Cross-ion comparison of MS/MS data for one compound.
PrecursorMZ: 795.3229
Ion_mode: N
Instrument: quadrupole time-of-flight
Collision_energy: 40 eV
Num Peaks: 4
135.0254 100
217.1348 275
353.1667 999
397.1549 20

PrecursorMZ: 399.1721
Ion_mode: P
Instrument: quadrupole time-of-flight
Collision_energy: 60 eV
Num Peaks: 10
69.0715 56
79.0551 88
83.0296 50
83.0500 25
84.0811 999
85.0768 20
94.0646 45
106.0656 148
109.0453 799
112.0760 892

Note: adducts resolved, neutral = 398.1651 from 795.3229 as [2M-H]-; 398.1648 from 399.1721 as [M+H]+.
1. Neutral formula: C22H23FN2O4
2. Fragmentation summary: from the [2M-H]- precursor, 353.1667 C21H22FN2O2-, 217.1348 C13H17N2O-, 135.0254 C8H4FO-
3. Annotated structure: C(=O)(O)C(NC(=O)C1CCCN(C(=O)Cc2ccc(F)cc2)C1)c1ccccc1
